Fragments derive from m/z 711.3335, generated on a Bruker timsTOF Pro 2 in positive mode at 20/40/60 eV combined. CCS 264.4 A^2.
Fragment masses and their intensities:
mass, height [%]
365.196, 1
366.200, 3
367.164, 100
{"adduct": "[2M+Na]+", "formula": "C19H24N2O4"}
